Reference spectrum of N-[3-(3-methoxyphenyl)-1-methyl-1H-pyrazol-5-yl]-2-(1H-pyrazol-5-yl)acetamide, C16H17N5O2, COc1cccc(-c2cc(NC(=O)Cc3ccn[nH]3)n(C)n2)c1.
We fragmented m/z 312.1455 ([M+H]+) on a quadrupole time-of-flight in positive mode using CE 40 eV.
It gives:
81.0449[322] "C4H5N2+",83.0242[43],146.0599[28],148.0762[51],161.0951[124],
163.0880[22],173.0720[24] "C10H9N2O+",175.0517[24],175.0856[22] "C10H11N2O+",187.0745[61],
187.0876[46] "C11H11N2O+",189.0905[390],204.1138[999] "C11H14N3O+",215.0695[279] "C11H9N3O2+",230.0931[721] "C12H12N3O2+"
Ion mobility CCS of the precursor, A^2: 178.4
